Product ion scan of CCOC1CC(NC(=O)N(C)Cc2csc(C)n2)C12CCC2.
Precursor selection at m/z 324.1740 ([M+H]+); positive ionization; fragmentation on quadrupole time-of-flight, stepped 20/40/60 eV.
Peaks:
[70.996,14], [112.022,97] C5H6NS+, [143.064,100] C6H11N2S+
